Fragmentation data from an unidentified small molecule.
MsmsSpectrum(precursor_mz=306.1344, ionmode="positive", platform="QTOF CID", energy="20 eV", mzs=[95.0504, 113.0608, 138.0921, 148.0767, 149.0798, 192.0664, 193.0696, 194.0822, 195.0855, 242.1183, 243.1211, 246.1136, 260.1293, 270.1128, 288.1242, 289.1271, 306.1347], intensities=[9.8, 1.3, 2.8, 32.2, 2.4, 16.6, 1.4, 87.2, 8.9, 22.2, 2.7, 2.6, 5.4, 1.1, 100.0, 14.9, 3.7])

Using [M+H]+, the arithmetic 306.1344 - 1.0073 gives 305.1271 Da for M.
29 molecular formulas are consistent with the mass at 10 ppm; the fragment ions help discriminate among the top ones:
C16H19NO5 +2.6 ppm, 86%
C14H21F2NO2S +3.3 ppm, 87%
C10H20N5O4P +6.0 ppm, 80%
Result: C16H19NO5 (+2.6 ppm, RDBE 8). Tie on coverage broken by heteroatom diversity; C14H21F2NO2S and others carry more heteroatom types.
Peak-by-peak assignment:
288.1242 C16H18NO4+, loss of water (H2O)
260.1293 C15H18NO3+, loss of formic acid (or H2O + CO) (CH2O2)
242.1183 C15H16NO2+, loss of CH4O3
194.0822 C10H12NO3+, loss of C6H8O2
192.0664 C10H10NO3+, loss of C6H10O2
148.0767 C9H10NO+, loss of C7H10O4
95.0504 C6H7O+, loss of C10H13NO4
Candidate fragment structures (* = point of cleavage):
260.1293 *C1c2ccccc2OCCN1C(=O)CC1(O)CCC1
242.1183 *C1c2ccccc2OCCN1C(=O)CC1(*)CCC1
194.0822 *N1CCOc2ccccc2C1C(=O)O
192.0664 *N1CCOc2ccccc2C1C(=O)O
The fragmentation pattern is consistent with O=C(O)C1c2ccccc2OCCN1C(=O)CC1(O)CCC1, formula C16H19NO5.
